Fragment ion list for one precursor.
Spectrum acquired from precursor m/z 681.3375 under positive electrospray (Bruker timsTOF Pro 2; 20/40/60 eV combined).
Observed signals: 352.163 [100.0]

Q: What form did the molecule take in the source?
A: [2M+Na]+
Q: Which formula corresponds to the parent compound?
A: C18H23N3O3
Q: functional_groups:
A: amide, methoxy, benzene ring, pyrrolidine
Q: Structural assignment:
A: c1cccc(OC)c1CC1CCCN1C(=O)CCc1nc(C)no1
Q: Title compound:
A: 1-{2-[(2-methoxyphenyl)methyl]pyrrolidin-1-yl}-3-(3-methyl-1,2,4-oxadiazol-5-yl)propan-1-one
